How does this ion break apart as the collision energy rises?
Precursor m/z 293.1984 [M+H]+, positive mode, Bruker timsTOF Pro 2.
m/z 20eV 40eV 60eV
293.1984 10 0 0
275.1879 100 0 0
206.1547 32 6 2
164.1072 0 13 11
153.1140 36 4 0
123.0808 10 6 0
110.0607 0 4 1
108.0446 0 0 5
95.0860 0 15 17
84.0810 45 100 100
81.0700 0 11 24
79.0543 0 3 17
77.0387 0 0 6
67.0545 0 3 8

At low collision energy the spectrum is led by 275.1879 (C15H23N4O+); at high energy, 84.0810 (C5H10N+) takes over.
Question: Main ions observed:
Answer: 275.1879 C15H23N4O+; 206.1547 C13H20NO+; 164.1072 C10H14NO+; 153.1140 C7H13N4+; 95.0860 C7H11+; 84.0810 C5H10N+; 81.0700 C6H9+; 79.0543 C6H7+
Question: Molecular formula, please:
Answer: C15H24N4O2
Question: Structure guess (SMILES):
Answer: O=C(CC1CCCCC1O)N1CCCC(n2ccnn2)C1
